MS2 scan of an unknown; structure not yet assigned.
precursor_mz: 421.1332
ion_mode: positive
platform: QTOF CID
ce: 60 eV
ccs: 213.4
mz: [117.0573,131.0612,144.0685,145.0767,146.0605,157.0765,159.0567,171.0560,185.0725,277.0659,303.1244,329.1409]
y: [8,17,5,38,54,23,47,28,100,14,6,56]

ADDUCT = [M+H]+
FORMULA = C22H20N4O3S
GROUPS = amide, benzene ring, pyridine, imidazole
SMILES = Cc1nc2cc(C(=O)Nc3ccc4ncccc4c3)ccc2n1C1CCS(=O)(=O)C1
NAME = 1-(1,1-dioxo-1lambda6-thiolan-3-yl)-2-methyl-N-(quinolin-6-yl)-1H-1,3-benzodiazole-5-carboxamide
